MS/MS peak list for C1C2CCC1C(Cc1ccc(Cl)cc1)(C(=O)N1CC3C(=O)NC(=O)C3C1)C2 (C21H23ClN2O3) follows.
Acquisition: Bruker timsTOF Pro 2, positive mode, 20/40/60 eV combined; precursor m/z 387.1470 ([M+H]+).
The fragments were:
387.1482/100 C21H24ClN2O3+; 233.0930/38; 167.0461/25; 262.1319/17; 125.0160/11 C7H6Cl+; 219.0947/10 C14H16Cl+; 151.0319/4 C9H8Cl+; 177.0473/3; 96.0448/3 C5H6NO+; 81.0706/2 C6H9+
CCS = 185.5
